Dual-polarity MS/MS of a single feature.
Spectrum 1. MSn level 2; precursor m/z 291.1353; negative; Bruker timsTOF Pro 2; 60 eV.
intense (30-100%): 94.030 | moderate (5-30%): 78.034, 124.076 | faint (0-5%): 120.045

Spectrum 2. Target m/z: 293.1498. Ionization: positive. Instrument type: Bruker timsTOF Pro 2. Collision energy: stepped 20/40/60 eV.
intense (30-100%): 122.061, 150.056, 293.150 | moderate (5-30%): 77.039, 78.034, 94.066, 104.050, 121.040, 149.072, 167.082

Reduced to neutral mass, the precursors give 292.1426 from 291.1353 as [M-H]-, 292.1425 from 293.1498 as [M+H]+.
Anyone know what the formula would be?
C15H20N2O4
Which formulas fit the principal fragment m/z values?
from the [M+H]+ precursor, 150.056 C8H8NO2+; 122.061 C7H8NO+; 104.050 C7H6N+; 94.066 C6H8N+; 78.034 C5H4N+
Assigned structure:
CCOc1cccnc1C(=O)NC1CCC(C(=O)O)CC1
